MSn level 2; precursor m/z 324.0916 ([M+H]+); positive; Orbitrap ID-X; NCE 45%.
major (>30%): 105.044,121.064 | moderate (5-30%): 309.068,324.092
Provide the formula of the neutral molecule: C16H13N5OS. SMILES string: COc1ccc(Cc2nn3c(-c4cccnc4)nnc3s2)cc1.
